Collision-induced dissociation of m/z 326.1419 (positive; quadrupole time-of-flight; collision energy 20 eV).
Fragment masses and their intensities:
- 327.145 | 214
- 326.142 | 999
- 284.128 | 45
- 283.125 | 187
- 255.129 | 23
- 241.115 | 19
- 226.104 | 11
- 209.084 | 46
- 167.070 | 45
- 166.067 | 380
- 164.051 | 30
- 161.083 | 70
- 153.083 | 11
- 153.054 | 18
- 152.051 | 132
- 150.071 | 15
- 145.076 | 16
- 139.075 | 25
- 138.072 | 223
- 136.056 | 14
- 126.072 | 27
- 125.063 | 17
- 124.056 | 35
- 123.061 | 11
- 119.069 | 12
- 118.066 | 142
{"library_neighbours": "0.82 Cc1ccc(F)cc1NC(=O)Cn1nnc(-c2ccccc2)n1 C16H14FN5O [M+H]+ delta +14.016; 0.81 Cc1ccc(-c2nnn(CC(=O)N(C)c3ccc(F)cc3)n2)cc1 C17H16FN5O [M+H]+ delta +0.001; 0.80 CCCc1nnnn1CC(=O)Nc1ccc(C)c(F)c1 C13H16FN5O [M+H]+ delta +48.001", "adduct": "[M+H]+", "candidate_formulas": "C14H17F2N5O2 (-1.3 ppm), C17H16FN5O (+2.3 ppm), C9H20FN7O3S (+4.3 ppm), C18H25Cl2N (-5.5 ppm), C10H21FN5O4P (+9.5 ppm); 38 CHNOPSFCl formulas within 10 ppm", "formula": "C17H16FN5O", "smiles": "Cc1ccc(NC(=O)Cn2nnc(-c3ccccc3C)n2)cc1F"}
